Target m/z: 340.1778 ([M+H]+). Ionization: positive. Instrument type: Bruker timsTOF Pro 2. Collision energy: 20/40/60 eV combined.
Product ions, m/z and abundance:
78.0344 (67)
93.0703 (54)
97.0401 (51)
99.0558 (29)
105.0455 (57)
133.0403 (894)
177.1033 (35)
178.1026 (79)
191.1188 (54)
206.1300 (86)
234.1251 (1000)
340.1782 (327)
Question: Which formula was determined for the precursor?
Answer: C18H22N5O2+
Question: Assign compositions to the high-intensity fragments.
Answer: 234.1251 C12H16N3O2+, 206.1300 C11H16N3O+, 133.0403 C7H5N2O+, 105.0455 C6H5N2+, 78.0344 C5H4N+
Question: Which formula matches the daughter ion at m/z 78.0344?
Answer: C5H4N+
Question: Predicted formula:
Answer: C18H21N5O2
Question: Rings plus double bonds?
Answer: 11
Question: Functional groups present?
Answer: amide; nitrile; pyrrolidine
Question: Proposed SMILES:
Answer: CCc1nnc(C23CCCC2CN(C(=O)c2ccc(C#N)n2C)C3)o1
